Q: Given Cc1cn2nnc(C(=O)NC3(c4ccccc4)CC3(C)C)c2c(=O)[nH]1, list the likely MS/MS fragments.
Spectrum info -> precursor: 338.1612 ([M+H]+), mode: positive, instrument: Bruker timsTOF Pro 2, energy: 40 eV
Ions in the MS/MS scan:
+++ [>30%]	121.040 95.061 138.066 199.087 91.055 [C7H7+] 117.070 123.055 151.051
